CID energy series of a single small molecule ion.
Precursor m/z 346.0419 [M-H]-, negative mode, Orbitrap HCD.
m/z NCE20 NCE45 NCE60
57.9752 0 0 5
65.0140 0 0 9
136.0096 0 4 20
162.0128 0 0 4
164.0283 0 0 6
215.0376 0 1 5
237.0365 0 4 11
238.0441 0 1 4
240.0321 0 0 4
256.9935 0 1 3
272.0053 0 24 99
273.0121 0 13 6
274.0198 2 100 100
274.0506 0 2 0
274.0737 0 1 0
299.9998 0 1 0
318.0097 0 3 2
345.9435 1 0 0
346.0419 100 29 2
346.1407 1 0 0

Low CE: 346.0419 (C16H13ClN3O2S-) most intense. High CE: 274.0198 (C13H9ClN3S-) most intense.
1. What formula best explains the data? C16H14ClN3O2S
2. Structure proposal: CCOC(=O)c1sc2ncnc(Nc3ccc(Cl)cc3)c2c1C
